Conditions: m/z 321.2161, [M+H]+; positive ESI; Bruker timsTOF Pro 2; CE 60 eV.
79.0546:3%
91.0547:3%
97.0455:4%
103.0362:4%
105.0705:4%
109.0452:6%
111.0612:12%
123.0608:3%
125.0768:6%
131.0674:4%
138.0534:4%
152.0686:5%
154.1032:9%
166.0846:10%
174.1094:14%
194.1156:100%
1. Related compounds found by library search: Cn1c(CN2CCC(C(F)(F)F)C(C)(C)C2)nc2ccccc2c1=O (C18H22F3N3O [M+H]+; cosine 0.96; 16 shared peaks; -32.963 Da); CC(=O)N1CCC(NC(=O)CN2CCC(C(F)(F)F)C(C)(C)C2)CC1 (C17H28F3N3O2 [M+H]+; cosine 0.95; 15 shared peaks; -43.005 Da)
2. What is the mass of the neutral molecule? 320.2075
3. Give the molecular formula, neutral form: C16H27F3N2O
4. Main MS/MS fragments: 194.1156 C9H15F3N+, 174.1094 C9H14F2N+, 166.0846 C7H11F3N+
5. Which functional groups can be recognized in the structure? amide, tertiary amine, piperidine, trifluoromethyl
6. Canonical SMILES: C1CCCC(NC(=O)CN2CCC(C(F)(F)F)C(C)(C)C2)C1
